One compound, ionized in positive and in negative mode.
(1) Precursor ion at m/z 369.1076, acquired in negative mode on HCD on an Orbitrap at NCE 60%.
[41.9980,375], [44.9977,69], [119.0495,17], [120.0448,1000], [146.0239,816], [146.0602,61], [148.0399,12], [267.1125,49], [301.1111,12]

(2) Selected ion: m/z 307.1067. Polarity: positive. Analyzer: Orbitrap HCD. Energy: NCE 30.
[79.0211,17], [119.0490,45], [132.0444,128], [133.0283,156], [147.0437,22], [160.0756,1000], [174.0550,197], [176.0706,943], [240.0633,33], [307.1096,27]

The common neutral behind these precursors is 324.1094 from 369.1076 as [M+HCOO]-, 324.1100 from 307.1067 as [M+H-H2O]+.
{"formula": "C18H16N2O4", "fragments": "from the [M+HCOO]- precursor, 267.1125 C16H15N2O2-; 146.0602 C9H8NO-; 146.0239 C8H4NO2-; 120.0448 C7H6NO-; 41.9980 CNO-", "smiles": "O=C1c2ccccc2C(O)N1CCN1C(=O)c2ccccc2C1O", "name": "2,2'-ethane-1,2-diylbis(3-hydroxy-2,3-dihydro-1H-isoindol-1-one)"}
